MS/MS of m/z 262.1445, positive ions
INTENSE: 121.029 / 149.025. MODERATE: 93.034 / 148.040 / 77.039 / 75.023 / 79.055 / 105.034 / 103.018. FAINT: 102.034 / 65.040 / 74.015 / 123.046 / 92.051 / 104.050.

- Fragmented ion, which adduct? [M+H]+
- What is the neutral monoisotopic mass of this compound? 261.1365
- Possible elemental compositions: C8H19N7OS (+0.2 ppm), C15H19NO3 (+2.8 ppm), C13H16FN5 (-6.7 ppm); 9 CHNOPSFCl formulas within 10 ppm
- Formula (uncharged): C15H19NO3
- Interpreted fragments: 149.025 C8H5O3+; 121.029 C7H5O2+; 93.034 C6H5O+
- Telltale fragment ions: 105.034 = benzoyl, 77.039 = phenyl
- Molecular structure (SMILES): CC(C)N(C(=O)c1cccc(C(=O)O)c1)C1CCC1
- MS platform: Bruker timsTOF Pro 2
- Energy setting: 60 eV
- Collision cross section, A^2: 161.6
